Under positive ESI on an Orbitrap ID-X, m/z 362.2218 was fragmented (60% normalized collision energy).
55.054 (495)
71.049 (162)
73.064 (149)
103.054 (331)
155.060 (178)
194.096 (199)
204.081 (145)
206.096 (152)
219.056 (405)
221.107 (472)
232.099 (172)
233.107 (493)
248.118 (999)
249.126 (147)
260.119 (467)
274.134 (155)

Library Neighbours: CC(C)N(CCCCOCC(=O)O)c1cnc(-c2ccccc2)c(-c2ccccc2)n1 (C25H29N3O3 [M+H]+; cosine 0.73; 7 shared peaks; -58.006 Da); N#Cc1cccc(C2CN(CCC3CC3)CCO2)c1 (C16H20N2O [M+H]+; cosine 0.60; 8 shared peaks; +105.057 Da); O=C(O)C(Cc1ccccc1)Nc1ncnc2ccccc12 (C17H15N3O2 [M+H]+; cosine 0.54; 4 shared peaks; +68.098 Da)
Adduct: [M+H]+
Formula: C23H27N3O
Fragments: 260.119 C17H14N3+; 248.118 C16H14N3+; 233.107 C16H13N2+; 232.099 C16H12N2+; 221.107 C15H13N2+; 155.060 C10H7N2+; 71.049 C4H7O+; 55.054 C4H7+
Smiles: n1c(N(CCCCO)C(C)C)cnc(-c2ccccc2)c1-c1ccccc1
